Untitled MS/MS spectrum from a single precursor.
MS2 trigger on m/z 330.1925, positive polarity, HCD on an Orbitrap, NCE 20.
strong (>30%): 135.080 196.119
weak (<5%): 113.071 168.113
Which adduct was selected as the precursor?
[M+H]+
Composition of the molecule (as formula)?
C17H23N5O2
Best-matching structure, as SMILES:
COc1cccc(C(C)N2CCN(C(=O)c3cnnn3C)CC2)c1
